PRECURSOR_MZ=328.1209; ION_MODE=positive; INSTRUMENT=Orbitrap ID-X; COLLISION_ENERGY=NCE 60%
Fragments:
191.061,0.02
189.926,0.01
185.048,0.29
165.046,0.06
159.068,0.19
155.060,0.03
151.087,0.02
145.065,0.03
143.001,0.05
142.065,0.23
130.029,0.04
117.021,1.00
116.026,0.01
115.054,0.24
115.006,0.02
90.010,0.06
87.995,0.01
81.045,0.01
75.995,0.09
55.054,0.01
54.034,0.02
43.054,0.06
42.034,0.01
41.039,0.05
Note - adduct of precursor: [M+H]+
Assign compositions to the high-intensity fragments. 185.048 C8H10ClN2O+; 159.068 C7H12ClN2+; 142.065 C10H8N+; 117.021 C4H6ClN2+; 43.054 C3H7+
What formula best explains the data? C18H18ClN3O
DBE: 11
Annotation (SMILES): CCCc1nn(C)c(C(=O)Nc2ccc3ccccc3c2)c1Cl
